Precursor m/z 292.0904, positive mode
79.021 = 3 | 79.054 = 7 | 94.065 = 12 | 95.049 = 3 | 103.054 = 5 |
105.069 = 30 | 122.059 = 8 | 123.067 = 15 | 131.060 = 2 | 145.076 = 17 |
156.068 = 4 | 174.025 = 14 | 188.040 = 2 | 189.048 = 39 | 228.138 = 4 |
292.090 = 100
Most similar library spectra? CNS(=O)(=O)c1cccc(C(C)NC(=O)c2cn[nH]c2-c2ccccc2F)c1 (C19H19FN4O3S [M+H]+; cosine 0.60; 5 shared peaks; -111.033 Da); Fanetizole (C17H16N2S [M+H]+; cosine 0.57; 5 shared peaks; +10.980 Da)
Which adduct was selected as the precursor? [M+H-2H2O]+
Exact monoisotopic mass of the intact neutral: 327.1041
What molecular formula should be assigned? C17H17N3O2S
Formula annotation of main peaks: 189.048 C10H9N2S+, 174.025 C9H6N2S+, 94.065 C6H8N+, 79.054 C6H7+
Structure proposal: Cn1cccc1C(O)CNC(=O)c1csc(-c2ccccc2)n1
Instrument: Orbitrap ID-X
Which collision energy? stepped or merged NCE 20/60
